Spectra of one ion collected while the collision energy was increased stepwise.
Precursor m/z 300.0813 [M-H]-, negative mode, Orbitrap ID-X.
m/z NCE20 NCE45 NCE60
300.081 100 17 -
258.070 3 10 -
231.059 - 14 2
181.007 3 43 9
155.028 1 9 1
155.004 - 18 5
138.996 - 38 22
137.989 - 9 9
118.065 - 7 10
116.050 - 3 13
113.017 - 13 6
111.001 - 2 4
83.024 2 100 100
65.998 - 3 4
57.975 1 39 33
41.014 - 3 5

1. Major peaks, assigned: 231.059 C12H11N2OS-; 181.007 C7H5N2O2S-; 138.996 C5H3N2OS-; 116.050 C8H6N-; 113.017 C4H5N2S-
2. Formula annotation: C15H15N3O2S
3. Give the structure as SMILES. CC(=O)Nc1nc(CC(=O)N2CCc3ccccc32)cs1
